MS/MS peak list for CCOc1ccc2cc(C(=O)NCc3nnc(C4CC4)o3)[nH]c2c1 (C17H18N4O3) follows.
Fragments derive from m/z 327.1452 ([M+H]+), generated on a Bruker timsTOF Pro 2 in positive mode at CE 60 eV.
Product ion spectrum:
strong (>30%): 105.034 132.045 [C8H6NO+]
medium (5-30%): 160.040 [C9H6NO2+]
weak (<5%): 133.065 160.076 [C10H10NO+] 188.071 [C11H10NO2+]
